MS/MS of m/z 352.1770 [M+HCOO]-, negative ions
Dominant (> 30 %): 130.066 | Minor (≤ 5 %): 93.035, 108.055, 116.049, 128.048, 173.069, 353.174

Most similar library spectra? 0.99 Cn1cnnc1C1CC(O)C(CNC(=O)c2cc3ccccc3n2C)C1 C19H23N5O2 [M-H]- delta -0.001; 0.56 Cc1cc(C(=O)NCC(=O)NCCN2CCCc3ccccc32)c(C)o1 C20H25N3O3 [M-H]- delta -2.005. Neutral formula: C18H21N5. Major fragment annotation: 130.066 C9H8N-. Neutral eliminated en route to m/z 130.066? C10H14N4O2. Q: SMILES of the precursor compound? C#Cc1cccc(NCc2cnc(N3CCN(C)CC3)nc2)c1. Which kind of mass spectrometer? Bruker timsTOF Pro 2. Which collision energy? 40 eV. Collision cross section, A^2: 185.6.
